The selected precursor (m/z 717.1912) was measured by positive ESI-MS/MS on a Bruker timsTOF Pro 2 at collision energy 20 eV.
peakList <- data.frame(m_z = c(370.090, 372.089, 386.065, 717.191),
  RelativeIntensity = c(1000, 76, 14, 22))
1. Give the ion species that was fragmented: [2M+Na]+
2. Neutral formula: C15H19F2NO4S
